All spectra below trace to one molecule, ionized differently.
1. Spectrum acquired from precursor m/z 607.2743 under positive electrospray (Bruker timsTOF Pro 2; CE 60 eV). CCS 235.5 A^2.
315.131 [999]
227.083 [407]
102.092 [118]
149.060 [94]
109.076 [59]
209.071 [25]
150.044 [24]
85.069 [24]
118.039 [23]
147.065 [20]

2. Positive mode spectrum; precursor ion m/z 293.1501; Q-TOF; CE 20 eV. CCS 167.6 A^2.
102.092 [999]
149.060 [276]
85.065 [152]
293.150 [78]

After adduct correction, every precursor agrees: 292.1425 from 607.2743 as [2M+Na]+, 292.1428 from 293.1501 as [M+H]+.
Identify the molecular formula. C15H20N2O4
Identify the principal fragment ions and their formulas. from the [2M+Na]+ precursor, 315.131 C15H20N2NaO4+, 149.060 C9H9O2+, 109.076 C6H9N2+, 102.092 C5H12NO+
Write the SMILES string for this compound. O=C(NCc1ccc2c(c1)OCCO2)NCC1CCCO1
What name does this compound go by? 1-[(2,3-dihydro-1,4-benzodioxin-6-yl)methyl]-3-[(oxolan-2-yl)methyl]urea
